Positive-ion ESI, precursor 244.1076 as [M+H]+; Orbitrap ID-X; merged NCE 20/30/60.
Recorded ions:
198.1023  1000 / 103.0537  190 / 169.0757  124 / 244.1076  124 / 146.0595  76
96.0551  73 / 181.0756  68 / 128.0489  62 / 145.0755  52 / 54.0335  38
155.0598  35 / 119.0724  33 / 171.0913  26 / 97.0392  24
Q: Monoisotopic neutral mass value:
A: 243.1008
Q: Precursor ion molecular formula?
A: C13H14N3O2+
Q: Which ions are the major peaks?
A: 198.1023 C12H12N3+, 146.0595 C9H8NO+, 103.0537 C8H7+
Q: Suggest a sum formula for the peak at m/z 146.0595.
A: C9H8NO+
Q: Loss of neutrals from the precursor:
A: CH2O2 (formic acid (or H2O + CO)) to 198.1023
Q: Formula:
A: C13H13N3O2
Q: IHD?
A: 9
Q: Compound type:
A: Organic acids and derivatives > Carboxylic acids and derivatives > Amino acids, peptides, and analogues
Q: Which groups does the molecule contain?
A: carboxylic acid, aniline nitrogen, benzene ring, pyrimidine
Q: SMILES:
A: c1ccnc(NC(Cc2ccccc2)C(=O)O)n1
